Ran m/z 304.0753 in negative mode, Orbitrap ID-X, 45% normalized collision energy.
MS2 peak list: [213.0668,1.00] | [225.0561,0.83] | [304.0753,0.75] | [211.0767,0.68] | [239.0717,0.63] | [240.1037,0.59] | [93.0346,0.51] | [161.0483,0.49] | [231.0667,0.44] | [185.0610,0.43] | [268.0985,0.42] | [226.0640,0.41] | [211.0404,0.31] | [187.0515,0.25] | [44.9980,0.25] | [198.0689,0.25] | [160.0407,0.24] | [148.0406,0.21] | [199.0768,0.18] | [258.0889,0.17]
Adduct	[M-H]-
Neutral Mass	305.0819
Precursor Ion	C16H15ClNO3-
Fragments	240.1037 C15H14NO2-, 239.0717 C15H11O3-, 225.0561 C14H9O3-, 211.0767 C14H11O2-, 93.0346 C6H5O-
Formula	C16H16ClNO3
Rdbe	9
Class	Organoheterocyclic compounds > Benzazepines
Groups	phenol; secondary amine; benzene ring; aryl chloride
Name	fenoldopam
Smiles	Oc1ccc(C2CNCCc3c2cc(O)c(O)c3Cl)cc1
